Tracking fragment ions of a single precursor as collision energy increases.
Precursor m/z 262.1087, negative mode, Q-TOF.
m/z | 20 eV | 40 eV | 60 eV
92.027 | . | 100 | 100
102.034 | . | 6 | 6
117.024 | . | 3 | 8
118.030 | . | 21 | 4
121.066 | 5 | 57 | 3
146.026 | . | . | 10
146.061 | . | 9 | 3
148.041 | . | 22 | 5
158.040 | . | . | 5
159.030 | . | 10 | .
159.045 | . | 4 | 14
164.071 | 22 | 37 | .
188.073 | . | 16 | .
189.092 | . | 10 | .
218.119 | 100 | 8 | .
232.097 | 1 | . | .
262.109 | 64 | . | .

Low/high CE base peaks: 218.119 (C13H16NO2-) / 92.027 (C6H4O-).
adduct	[M-H]-
formula	C14H17NO4
smiles	CCOc1cccc(C(=O)N2CCC(C(=O)O)C2)c1
